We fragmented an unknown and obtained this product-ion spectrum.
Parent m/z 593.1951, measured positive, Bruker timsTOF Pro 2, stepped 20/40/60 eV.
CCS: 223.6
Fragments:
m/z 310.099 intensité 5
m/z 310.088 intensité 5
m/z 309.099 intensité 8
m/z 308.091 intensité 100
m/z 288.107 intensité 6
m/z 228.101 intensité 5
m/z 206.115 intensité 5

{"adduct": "[2M+Na]+", "neutral_mass": "285.1035", "precursor_ion": "C26H38N2NaO8S2+", "formula": "C13H19NO4S", "rdbe": "5", "groups": "amide, sulfone, furan", "smiles": "Cc1ccc(C(=O)N2CCCC(S(C)(=O)=O)CC2)o1"}
